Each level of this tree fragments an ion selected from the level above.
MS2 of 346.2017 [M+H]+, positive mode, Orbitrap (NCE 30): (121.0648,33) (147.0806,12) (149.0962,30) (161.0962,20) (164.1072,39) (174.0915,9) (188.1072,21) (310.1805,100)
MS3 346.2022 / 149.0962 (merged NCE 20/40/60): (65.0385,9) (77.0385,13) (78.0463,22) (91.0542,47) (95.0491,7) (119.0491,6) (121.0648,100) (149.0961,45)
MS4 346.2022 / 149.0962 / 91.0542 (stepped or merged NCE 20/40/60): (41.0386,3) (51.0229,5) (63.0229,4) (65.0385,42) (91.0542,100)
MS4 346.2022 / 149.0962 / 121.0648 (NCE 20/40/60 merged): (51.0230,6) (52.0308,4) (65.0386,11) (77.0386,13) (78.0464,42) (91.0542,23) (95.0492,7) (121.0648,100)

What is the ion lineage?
C20H28NO4+, minus C10H15NO3 gives C10H13O+, minus C3H6O gives C7H7+
C20H28NO4+, minus C10H15NO3 gives C10H13O+, minus C2H4 gives C8H9O+
- Anyone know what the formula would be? C20H27NO4
- Predicted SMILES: COc1ccc(C(O)C(C)NC(C)C(O)c2ccc(OC)cc2)cc1
